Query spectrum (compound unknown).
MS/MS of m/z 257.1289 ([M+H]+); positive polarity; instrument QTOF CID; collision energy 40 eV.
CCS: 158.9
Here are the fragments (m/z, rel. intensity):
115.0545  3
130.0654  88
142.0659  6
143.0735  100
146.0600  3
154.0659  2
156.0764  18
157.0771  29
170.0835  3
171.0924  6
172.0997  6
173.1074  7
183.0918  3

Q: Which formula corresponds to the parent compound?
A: C15H16N2O2
Q: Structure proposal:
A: CN(Cc1ccnc2ccccc12)C(=O)C1(O)CC1
Q: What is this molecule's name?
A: 1-hydroxy-N-methyl-N-[(quinolin-4-yl)methyl]cyclopropane-1-carboxamide
